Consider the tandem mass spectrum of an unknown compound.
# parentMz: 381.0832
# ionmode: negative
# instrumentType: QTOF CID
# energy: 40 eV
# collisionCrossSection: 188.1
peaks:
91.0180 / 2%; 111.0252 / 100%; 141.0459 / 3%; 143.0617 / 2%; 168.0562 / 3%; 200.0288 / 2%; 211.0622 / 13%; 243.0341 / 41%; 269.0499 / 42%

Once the [M-H]- adduct is accounted for, M = 381.0832 + 1.0073 = 382.0905 Da.
The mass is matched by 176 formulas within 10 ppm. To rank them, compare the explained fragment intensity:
C13H15ClN8O4 0.0 ppm, 100%
C12H15N8O5P +0.5 ppm, 100%
C12H15FN10S2 -0.5 ppm, 100%
C19H15FN4O2S +1.3 ppm, 100%
Candidates C19H15FN4O2S and C13H15ClN8O4 explain the spectrum equally; C19H15FN4O2S is correct (+1.3 ppm, RDBE 14).
Sub-formulas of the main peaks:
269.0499 C13H9N4OS-, loss of C6H5FO
243.0341 C11H7N4OS-, loss of C8H7FO
211.0622 C11H7N4O-, loss of C8H7FOS
111.0252 C6H4FO-, loss of C13H10N4OS
So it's O=c1[nH]c(SCCOc2ccccc2F)nc2c1cnn2-c1ccccc1, which fits C19H15FN4O2S.
